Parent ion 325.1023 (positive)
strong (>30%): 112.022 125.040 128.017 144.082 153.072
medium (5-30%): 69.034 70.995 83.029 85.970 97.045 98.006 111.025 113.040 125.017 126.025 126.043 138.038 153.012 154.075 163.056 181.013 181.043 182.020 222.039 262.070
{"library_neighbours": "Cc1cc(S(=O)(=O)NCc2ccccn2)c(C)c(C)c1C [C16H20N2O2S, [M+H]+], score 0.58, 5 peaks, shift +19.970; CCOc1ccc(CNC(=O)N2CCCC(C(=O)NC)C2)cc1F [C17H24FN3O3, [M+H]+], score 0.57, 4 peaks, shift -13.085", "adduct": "[M+H]+", "candidate_formulas": "C9H16F4N2O6 (+1.8 ppm), C15H17FN2O3S (+1.9 ppm), C10H12F4N6O2 (-2.4 ppm), C15H12N6O3 (-6.4 ppm); 75 CHNOPSFCl formulas within 10 ppm", "formula": "C15H17FN2O3S", "fragments": "163.056 C10H8FO+, 153.072 C9H10FO+, 126.025 C5H6N2S+, 125.040 C7H6FO+, 125.017 C5H5N2S+, 112.022 C5H6NS+, 111.025 C6H4FO+, 98.006 C4H4NS+", "rdbe": "8", "name": "2-(2-fluorophenoxy)-N-{[4-(hydroxymethyl)-1,3-thiazol-2-yl]methyl}butanamide", "smiles": "c1sc(CNC(=O)C(CC)Oc2ccccc2F)nc1CO", "instrument": "Bruker timsTOF Pro 2", "collision_energy": "40 eV", "ccs": "173.5"}
